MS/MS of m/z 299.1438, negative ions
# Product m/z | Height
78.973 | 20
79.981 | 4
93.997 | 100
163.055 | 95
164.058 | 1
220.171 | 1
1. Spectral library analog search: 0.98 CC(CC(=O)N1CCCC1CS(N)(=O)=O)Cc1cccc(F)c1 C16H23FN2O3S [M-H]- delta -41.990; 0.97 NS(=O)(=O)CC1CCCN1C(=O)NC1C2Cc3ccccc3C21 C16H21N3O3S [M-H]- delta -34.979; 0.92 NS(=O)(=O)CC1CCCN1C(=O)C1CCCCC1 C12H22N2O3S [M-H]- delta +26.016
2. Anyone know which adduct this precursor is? [M-H]-
3. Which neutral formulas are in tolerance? C14H24N2O3S (+1.0 ppm), C22H20O (-1.1 ppm), C12H26F2N2S2 (+1.8 ppm), C13H27Cl2FN2 (-8.2 ppm); 31 CHNOPSFCl formulas within 10 ppm
4. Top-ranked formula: C14H24N2O3S
5. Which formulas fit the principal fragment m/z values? 163.055 C5H11N2O2S-, 93.997 CH4NO2S-, 79.981 H2NO2S-, 78.973 HNO2S-
6. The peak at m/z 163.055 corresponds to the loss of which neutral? C9H12O
7. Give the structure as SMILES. C1CC2CC1C(CC(=O)N1CCCC1CS(N)(=O)=O)C2
8. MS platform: Bruker timsTOF Pro 2
9. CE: 40 eV
10. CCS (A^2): 174.2
